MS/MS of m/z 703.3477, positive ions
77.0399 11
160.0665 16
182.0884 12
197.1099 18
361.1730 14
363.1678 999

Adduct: [2M+Na]+
Neutral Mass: 340.1787
Formula: C20H24N2O3
Smiles: CCN(Cc1ccoc1)C(=O)C1CCC(=O)N1Cc1ccc(C)cc1
Instrument: Bruker timsTOF Pro 2
Collision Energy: 60 eV
Ccs: 262.8
